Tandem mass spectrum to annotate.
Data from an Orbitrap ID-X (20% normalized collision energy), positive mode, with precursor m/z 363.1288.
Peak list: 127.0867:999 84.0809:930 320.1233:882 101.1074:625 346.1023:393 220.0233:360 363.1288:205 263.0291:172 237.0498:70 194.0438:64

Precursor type [M+H]+; M(neutral) = 363.1288 - 1.0073 = 362.1215 Da.
5 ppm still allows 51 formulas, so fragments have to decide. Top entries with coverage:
C10H19N8O5P -0.2 ppm, 100%
C11H18F4N4O5 +0.5 ppm, 100%
C17H19FN4O2S +0.7 ppm, 100%
On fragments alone C17H19FN4O2S and C10H19N8O5P are a draw. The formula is C17H19FN4O2S (+0.7 ppm, RDBE 10).
What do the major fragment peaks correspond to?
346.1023 C17H17FN3O2S+, loss of ammonia (H3N)
320.1233 C16H19FN3OS+, loss of isocyanic acid (CHNO)
263.0291 C12H8FN2O2S+, loss of C5H12N2
237.0498 C11H10FN2OS+, loss of C6H10N2O
220.0233 C11H7FNOS+, loss of C6H13N3O
194.0438 C10H9FNS+, loss of C7H11N3O2
127.0867 C6H11N2O+, loss of C11H9FN2OS
101.1074 C5H13N2+, loss of C12H7FN2O2S
84.0809 C5H10N+, loss of C12H10FN3O2S; tetrahydropyridinium (piperidine type)
Suggested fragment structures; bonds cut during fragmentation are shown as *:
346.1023 *C(=O)Nc1cc(-c2cccc(F)c2)sc1C(=O)NC1CCCNC1
320.1233 *Nc1cc(-c2cccc(F)c2)sc1C(=O)NC1CCCNC1
263.0291 *C(=O)c1sc(-c2cccc(F)c2)cc1NC(N)=O
237.0498 *c1sc(-c2cccc(F)c2)cc1NC(N)=O
Confirmed: NC(=O)Nc1cc(-c2cccc(F)c2)sc1C(=O)NC1CCCNC1 (C17H19FN4O2S).
